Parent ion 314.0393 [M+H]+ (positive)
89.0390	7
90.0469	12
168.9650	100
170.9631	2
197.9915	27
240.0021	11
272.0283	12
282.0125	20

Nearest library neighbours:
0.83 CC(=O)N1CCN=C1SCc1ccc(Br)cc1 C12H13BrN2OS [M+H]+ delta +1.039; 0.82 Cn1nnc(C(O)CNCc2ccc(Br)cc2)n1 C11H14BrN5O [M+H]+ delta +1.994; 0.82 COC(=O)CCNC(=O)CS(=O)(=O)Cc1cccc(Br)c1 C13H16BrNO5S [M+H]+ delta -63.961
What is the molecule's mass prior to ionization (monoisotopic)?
313.0314
Formula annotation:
C13H16BrNO3
Predicted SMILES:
COC(=O)CCN(Cc1cccc(Br)c1)C(C)=O
MS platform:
Bruker timsTOF Pro 2
CE:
20/40/60 eV combined
Collision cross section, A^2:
159.8
